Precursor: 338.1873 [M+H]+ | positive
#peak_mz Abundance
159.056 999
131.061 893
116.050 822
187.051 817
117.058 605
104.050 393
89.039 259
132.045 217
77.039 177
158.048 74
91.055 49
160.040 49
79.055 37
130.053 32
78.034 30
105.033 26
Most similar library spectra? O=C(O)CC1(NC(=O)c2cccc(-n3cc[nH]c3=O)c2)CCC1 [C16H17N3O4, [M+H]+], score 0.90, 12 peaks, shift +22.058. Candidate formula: C20H23N3O2. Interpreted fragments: 187.051 C10H7N2O2+; 159.056 C9H7N2O+; 132.045 C8H6NO+; 131.061 C8H7N2+; 117.058 C8H7N+; 116.050 C8H6N+; 104.050 C7H6N+; 89.039 C7H5+. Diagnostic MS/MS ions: 77.039 = phenyl. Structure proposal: O=C(c1ccc(-n2cc[nH]c2=O)cc1)N1CC(C2CC2)CC1C1CC1. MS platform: Bruker timsTOF Pro 2. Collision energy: 60 eV. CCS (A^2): 187.9.
